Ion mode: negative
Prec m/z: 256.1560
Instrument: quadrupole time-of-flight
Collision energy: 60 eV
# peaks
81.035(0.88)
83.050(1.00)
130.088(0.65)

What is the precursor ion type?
[M-H]-
exact_mass_neutral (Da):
257.1627
Based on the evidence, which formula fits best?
C13H23NO4
What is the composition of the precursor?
C13H22NO4-
Calc. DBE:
3
Which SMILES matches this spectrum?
C(C)(C)(C)C(NC(=O)COC1CCCC1)C(=O)O
